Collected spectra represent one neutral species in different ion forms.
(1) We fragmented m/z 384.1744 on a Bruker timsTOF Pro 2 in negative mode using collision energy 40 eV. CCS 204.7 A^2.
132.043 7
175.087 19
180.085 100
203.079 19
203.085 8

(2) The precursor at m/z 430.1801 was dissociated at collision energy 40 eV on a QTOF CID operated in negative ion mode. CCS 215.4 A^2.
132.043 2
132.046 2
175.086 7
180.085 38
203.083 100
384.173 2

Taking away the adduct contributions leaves 385.1817 from 384.1744 as [M-H]-, 385.1819 from 430.1801 as [M+HCOO]-.
- What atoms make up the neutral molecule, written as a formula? C21H27N3O2S
- Peak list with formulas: from the [M+HCOO]- precursor, 203.083 C11H11N2O2-; 180.085 C10H14NS-; 175.086 C10H11N2O-
- Structure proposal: CCNC(=O)c1cccc(CNC(=O)c2ccc(CN3CCCCC3)s2)c1
